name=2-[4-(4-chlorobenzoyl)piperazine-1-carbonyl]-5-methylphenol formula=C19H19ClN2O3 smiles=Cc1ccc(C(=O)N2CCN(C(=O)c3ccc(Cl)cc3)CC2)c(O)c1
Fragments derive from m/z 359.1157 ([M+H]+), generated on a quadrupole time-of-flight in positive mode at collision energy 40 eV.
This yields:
135.045 100 C8H7O2+
138.995 37 C7H4ClO+
107.049 7 C7H7O+
111.000 4 C6H4Cl+
77.039 4 C6H5+
225.079 2 C11H14ClN2O+
CCS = 190.1
